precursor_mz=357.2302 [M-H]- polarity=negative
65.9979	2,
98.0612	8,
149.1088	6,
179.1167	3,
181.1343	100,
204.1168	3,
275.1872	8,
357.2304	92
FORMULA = C20H30N4O2
FRAGMENTS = 275.1872 C15H23N4O-; 181.1343 C10H17N2O-; 149.1088 C9H13N2-; 98.0612 C5H8NO-
SMILES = CC1CC1C(=O)NC1CCN(C(=O)c2c[nH]nc2C2CCCCC2)CC1
NAME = N-[1-(3-cyclohexyl-1H-pyrazole-4-carbonyl)piperidin-4-yl]-2-methylcyclopropane-1-carboxamide
INSTRUMENT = Bruker timsTOF Pro 2
COLLISION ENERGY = 40 eV
CCS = 196.7
